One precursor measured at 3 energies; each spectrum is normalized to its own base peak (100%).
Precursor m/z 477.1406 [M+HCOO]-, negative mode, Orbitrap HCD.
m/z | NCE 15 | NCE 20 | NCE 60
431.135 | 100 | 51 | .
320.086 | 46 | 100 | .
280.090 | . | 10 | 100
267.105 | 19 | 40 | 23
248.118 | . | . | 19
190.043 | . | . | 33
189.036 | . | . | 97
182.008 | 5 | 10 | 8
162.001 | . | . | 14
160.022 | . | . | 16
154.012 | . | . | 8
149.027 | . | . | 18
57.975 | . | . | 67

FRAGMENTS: 431.135 C24H20FN4OS-; 320.086 C18H14N3OS-; 248.118 C16H14N3-; 182.008 C8H5FNOS-; 162.001 C8H4NOS-; 57.975 CNS-
FORMULA: C24H21FN4OS
SMILES: O=C(CSc1nnc(Cc2ccccc2)n1Cc1ccccc1)Nc1ccc(F)cc1
